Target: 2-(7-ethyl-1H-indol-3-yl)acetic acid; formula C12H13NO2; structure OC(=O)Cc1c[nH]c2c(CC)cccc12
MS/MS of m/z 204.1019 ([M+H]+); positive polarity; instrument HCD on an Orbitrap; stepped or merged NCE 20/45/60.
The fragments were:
STRONG (above 30% of base peak): 204.1018 [C12H14NO2+]
MEDIUM (5-30%): 130.0648 [C9H8N+],143.0726 [C10H9N+],144.0804 [C10H10N+],145.0883 [C10H11N+],158.0960 [C11H12N+],160.1118 [C11H14N+],174.0548 [C10H8NO2+],188.0703 [C11H10NO2+],189.0781 [C11H11NO2+]
WEAK (below 5%): 103.0539,143.0362,159.1040 [C11H13N+],176.0705 [C10H10NO2+]
